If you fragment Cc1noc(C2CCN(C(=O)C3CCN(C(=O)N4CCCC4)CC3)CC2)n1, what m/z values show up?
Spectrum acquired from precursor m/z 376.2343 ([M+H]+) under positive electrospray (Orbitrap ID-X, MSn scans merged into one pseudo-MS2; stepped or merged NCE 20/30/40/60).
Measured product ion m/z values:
67.054;0.87 [C5H7+]
98.060;0.30 [C5H8NO+]
168.113;0.53 [C8H14N3O+]
194.093;0.51 [C9H12N3O2+]
261.171;0.56 [C14H21N4O+]
262.155;1.00 [C14H20N3O2+]
305.161;0.96 [C15H21N4O3+]
376.234;0.44 [C19H30N5O3+]
